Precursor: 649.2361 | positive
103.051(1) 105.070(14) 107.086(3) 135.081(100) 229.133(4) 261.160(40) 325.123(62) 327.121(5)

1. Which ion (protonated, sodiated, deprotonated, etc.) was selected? [2M+H]+
2. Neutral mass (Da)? 324.1144
3. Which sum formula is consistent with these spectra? C15H20N2O4S
4. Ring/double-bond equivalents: 7
5. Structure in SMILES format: COc1ccc(C)cc1CS(=O)(=O)Cc1nnc(C(C)C)o1
6. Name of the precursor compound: 2-{[(2-methoxy-5-methylphenyl)methanesulfonyl]methyl}-5-(propan-2-yl)-1,3,4-oxadiazole
7. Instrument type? Bruker timsTOF Pro 2
8. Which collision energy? stepped 20/40/60 eV
9. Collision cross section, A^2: 246.7
